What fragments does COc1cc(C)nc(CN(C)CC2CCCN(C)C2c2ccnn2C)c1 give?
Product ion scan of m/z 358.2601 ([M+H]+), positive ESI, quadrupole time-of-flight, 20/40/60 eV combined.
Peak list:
High (30-100%): 179.119 136.076 358.261 | Mid (5-30%): 109.065 | Low (0-5%): 192.151 106.066 77.039 150.092 138.092 79.055
